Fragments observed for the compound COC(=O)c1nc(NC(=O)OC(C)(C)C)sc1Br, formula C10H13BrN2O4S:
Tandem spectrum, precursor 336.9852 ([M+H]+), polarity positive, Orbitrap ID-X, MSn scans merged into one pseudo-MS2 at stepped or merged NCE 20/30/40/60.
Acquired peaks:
Dominant (above 30% of base peak) | 69.9744, 96.9853, 124.9802, 204.9065, 266.9069, 280.9229
Intermediate (5-30%) | 71.9901, 97.9932, 105.9285, 132.9394, 142.9904, 176.9116, 222.9169, 248.8964
Minor (below 5%) | 44.9793, 149.9006
